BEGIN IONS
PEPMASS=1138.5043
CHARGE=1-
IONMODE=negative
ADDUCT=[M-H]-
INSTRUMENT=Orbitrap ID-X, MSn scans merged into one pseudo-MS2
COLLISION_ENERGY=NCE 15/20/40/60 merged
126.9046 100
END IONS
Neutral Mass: 1139.5120
Formula: C20H14I6N2O6
Precursor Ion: C20H13I6N2O6-
Fragments: 126.9046 I-
Diagnostic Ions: 126.9046 = iodide
Rdbe: 12
Class: Benzenoids > Benzene and substituted derivatives > Benzoic acids and derivatives
Name: Iodipamide
Smiles: O=C(CCCCC(=O)Nc1c(I)cc(I)c(C(=O)O)c1I)Nc1c(I)cc(I)c(C(=O)O)c1I
